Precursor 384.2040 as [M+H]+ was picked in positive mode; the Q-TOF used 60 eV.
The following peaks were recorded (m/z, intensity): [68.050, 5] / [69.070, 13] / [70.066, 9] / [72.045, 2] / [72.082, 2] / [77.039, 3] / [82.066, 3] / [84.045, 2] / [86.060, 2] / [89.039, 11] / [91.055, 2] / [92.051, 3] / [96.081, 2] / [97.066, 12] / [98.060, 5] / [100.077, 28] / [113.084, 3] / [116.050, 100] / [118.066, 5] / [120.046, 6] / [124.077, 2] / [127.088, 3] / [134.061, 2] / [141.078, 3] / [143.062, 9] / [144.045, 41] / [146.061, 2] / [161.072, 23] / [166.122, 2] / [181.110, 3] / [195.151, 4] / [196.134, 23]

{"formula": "C20H25N5O3", "groups": "amide; benzene ring; morpholine", "smiles": "C=C(C)CCC(=O)N1CCOCC1CNC(=O)c1ccccc1-n1ccnn1"}
